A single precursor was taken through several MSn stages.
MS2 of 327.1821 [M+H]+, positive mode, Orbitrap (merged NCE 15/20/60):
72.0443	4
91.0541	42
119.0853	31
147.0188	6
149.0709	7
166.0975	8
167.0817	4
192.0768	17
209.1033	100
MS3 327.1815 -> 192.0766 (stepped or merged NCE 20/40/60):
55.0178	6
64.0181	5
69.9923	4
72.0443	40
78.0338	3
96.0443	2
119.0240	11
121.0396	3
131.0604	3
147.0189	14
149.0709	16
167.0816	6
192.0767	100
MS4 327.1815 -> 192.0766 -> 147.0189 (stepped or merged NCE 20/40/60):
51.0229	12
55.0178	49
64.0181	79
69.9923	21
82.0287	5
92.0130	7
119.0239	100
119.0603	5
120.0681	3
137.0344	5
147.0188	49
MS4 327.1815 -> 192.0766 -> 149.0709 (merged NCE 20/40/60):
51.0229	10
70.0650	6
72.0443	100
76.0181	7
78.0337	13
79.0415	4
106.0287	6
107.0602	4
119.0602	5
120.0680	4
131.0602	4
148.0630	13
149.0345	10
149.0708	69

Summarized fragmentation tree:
C18H23N4O2+ -(C9H13N)-> C9H10N3O2+ -(C2H7N)-> C7H3N2O2+
C18H23N4O2+ -(C9H13N)-> C9H10N3O2+ -(CHNO)-> C8H9N2O+
Formula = C18H22N4O2
Smiles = CN(C)C(=O)c1ccnc(NC(=O)NC(C)(C)c2ccccc2)c1
